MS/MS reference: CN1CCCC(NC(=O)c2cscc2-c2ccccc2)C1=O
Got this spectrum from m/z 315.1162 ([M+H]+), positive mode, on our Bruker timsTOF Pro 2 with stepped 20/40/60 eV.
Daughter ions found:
(115.055,51)
(159.027,20) <C10H7S+>
(187.022,100) <C11H7OS+>
(297.107,13) <C17H17N2OS+>
(315.117,19) <C17H19N2O2S+>
CCS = 167.6
